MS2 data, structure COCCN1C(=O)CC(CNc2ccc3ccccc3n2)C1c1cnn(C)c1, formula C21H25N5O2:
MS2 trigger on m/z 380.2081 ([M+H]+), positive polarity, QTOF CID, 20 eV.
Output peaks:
95.0606: 8 (C5H7N2+) / 154.0869: 12 (C8H12NO2+) / 157.0767: 53 (C10H9N2+) / 204.1132: 3 (C11H14N3O+) / 224.1404: 3 (C11H18N3O2+) / 236.1402: 7 (C12H18N3O2+) / 305.1400: 31 (C18H17N4O+) / 380.2085: 100 (C21H26N5O2+)
